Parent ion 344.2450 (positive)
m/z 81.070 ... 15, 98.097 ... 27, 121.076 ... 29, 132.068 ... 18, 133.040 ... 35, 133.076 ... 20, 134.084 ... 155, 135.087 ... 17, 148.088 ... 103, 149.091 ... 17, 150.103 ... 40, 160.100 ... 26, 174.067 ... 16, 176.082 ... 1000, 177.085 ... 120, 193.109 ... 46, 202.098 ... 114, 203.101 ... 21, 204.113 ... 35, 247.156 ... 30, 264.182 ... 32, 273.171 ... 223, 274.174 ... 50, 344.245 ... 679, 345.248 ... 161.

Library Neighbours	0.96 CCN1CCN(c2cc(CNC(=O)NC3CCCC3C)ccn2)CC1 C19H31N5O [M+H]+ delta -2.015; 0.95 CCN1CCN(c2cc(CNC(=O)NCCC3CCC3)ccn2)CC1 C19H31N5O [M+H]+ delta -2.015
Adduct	[M+H]+
Neutral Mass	343.2372
Formula	C19H29N5O
Groups	tertiary amine, urea, pyridine, piperazine
Smiles	CCN1CCN(c2cc(CNC(=O)NC3C=CCCC3)ccn2)CC1
Instrument	Bruker timsTOF Pro 2
Collision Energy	stepped 20/40/60 eV
Ccs	194.5
